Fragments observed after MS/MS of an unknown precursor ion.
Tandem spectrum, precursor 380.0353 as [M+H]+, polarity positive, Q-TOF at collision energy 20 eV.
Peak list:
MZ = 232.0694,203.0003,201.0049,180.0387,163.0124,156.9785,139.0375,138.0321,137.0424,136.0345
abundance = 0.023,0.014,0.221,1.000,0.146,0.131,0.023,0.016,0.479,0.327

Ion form [M+H]+; neutral M computed as 380.0353 - 1.0073 = 379.0280.
Elemental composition C13H12F3N3O3S2 (+2.1 ppm, RDBE 8), picked from 171 formulas within 10 ppm.
Identify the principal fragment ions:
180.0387 C5H5F3N3O+, loss of C8H8O2S2
163.0124 C5H2F3N2O+, loss of C8H11NO2S2
137.0424 C8H9S+, loss of C5H4F3N3O3S
Structural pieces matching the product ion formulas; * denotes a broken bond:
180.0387 *NC(=O)c1cc(C(F)(F)F)n[nH]1
163.0124 *C(=O)c1cc(C(F)(F)F)n[nH]1
Best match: S1(=O)(=O)c2sccc2C(NC(=O)c2cc(C(F)(F)F)n[nH]2)CC1C [C13H12F3N3O3S2]
